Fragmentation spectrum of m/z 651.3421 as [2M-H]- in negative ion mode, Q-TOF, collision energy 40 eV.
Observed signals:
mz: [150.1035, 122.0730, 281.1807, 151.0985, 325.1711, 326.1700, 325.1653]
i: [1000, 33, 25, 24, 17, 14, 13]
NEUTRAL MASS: 326.1743
FORMULA: C18H22N4O2
FRAGMENTS: 150.1035 C8H12N3-, 122.0730 C6H8N3-
GROUPS: carboxylic acid; tertiary amine; benzene ring
SMILES: Cn1c(CN2Cc3ccccc3C(C(=O)O)C2)nnc1C1CCC1
NAME: 2-[(5-cyclobutyl-4-methyl-4H-1,2,4-triazol-3-yl)methyl]-1,2,3,4-tetrahydroisoquinoline-4-carboxylic acid
